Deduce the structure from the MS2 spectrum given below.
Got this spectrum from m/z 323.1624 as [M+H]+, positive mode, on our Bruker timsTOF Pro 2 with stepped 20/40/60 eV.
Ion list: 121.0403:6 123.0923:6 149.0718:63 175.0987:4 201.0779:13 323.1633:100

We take [M+H]+, so the intact neutral weighs 323.1624 - 1.0073 = 322.1551 Da.
Elemental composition C17H18N6O (+2.8 ppm, RDBE 12), picked from 38 formulas within 10 ppm.
Identify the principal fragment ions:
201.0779 C10H9N4O+, loss of C7H10N2
175.0987 C9H11N4+, loss of C8H8N2O
149.0718 C8H9N2O+, loss of C9H10N4
123.0923 C7H11N2+, loss of C10H8N4O
121.0403 C6H5N2O+, loss of C11H14N4
Structural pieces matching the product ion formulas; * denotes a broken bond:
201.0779 *C(=O)Nc1cccc(-c2nncn2C)c1
175.0987 *Nc1cccc(-c2nncn2C)c1
149.0718 *C(=O)c1cnn2c1CCCC2
123.0923 *c1cnn2c1CCCC2
Structure: c1(-c2nncn2C)cccc(NC(=O)c2cnn3c2CCCC3)c1 (C17H18N6O).
